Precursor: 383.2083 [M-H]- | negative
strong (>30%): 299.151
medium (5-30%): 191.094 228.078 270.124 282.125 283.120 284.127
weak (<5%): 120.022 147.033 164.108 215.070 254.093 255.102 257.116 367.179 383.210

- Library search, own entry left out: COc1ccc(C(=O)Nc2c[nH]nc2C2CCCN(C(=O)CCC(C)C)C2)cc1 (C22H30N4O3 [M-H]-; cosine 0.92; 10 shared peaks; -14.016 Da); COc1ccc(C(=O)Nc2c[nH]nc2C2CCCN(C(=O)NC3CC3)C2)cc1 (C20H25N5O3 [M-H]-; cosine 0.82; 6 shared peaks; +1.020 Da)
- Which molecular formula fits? C21H28N4O3
- Best-matching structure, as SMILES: COc1ccc(C(=O)Nc2c[nH]nc2C2CCCN(C(=O)CC(C)C)C2)cc1
- Compound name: 4-methoxy-N-{3-[1-(3-methylbutanoyl)piperidin-3-yl]-1H-pyrazol-4-yl}benzamide
- Instrument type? Bruker timsTOF Pro 2
- Collision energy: 40 eV
- CCS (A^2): 207.2
